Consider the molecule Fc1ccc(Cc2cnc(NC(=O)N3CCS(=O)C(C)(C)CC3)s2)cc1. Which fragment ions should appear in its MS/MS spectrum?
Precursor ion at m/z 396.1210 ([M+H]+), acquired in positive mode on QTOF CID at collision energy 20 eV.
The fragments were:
# m/z,Intensität,Zuordnung
162.0957,1000,C7H16NOS+
235.0343,141,C11H8FN2OS+
106.0325,68,C3H8NOS+
396.1217,51,C18H23FN3O2S2+
CCS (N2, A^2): 194.1
